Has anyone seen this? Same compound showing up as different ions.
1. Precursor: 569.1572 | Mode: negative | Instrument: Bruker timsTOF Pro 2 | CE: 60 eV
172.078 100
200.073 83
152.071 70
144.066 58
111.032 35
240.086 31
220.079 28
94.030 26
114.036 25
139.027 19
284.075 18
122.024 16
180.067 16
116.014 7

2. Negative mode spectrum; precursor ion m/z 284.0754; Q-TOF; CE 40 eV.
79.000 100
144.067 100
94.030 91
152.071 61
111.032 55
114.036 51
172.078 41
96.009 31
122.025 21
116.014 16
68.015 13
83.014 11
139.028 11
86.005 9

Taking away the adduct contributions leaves 285.0822 from 569.1572 as [2M-H]-; 285.0827 from 284.0754 as [M-H]-.
Question: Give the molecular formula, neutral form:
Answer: C10H14F3NO5
Question: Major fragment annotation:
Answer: from the [2M-H]- precursor, 240.086 C9H13F3NO3-, 200.073 C9H11FNO3-, 152.071 C8H10NO2-, 144.066 C6H10NO3-, 111.032 C5H5NO2-
Question: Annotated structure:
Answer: O=C(O)CC1COCCN1C(=O)COCC(F)(F)F
